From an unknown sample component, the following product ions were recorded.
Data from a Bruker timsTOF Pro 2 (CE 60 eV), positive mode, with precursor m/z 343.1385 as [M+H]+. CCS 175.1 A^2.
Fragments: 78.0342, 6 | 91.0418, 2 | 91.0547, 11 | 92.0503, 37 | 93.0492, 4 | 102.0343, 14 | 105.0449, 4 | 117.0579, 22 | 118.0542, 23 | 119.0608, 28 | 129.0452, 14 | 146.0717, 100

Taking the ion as [M+H]+, the neutral mass is 343.1385 - 1.0073 = 342.1312 Da.
Neutral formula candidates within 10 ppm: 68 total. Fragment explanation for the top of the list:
C17H21ClF2N2O +0.5 ppm, 100%
C18H19FN4S -0.6 ppm, 100%
C15H17F3N4O2 +2.5 ppm, 100%
C13H22N6OS2 +4.6 ppm, 100%
C18H16F2N4O +5.9 ppm, 100%
Although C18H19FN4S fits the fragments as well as C15H17F3N4O2 does, the formula is C15H17F3N4O2 (+2.5 ppm, RDBE 8).
Taking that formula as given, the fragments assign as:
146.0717 C8H8N3+, loss of C7H10F3NO2
129.0452 C8H5N2+, loss of C7H13F3N2O2
102.0343 C7H4N+, loss of C8H14F3N3O2
93.0492 C4H7F2+, loss of C11H11FN4O2
78.0342 C5H4N+, loss of C10H14F3N3O2
Substructure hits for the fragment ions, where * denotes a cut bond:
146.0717 *Cn1nc(C)c2cccnc21
Correct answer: Cc1nn(CC(=O)N2CCOC(C(F)(F)F)C2C)c2ncccc12 with formula C15H17F3N4O2
Other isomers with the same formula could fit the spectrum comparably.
